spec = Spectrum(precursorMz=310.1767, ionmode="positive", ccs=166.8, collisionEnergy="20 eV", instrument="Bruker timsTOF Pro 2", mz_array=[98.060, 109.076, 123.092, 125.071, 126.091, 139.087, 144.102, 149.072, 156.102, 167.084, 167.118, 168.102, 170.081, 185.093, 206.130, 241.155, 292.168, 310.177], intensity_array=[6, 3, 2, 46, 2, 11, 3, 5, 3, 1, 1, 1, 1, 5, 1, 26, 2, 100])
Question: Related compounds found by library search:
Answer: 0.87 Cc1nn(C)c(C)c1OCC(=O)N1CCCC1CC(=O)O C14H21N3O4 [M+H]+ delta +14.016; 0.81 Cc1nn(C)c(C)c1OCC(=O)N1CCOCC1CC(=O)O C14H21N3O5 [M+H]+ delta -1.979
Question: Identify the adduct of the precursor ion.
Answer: [M+H]+
Question: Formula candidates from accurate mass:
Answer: C15H23N3O4 (+1.8 ppm), C12H24FN3O5 (-1.9 ppm), C15H23F4NO (-7.0 ppm), C12H27N3O4S (-9.1 ppm); 21 CHNOPSFCl formulas within 10 ppm
Question: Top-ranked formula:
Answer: C15H23N3O4
Question: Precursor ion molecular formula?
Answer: C15H24N3O4+
Question: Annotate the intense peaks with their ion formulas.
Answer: 149.072 C8H9N2O+, 144.102 C7H14NO2+, 139.087 C7H11N2O+, 125.071 C6H9N2O+, 98.060 C5H8NO+
Question: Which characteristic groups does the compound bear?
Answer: carboxylic acid; amide; pyrazole
Question: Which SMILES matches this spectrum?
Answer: O(CC(=O)N(CC(C)C(=O)O)C1CC1)c1c(C)nn(C)c1C
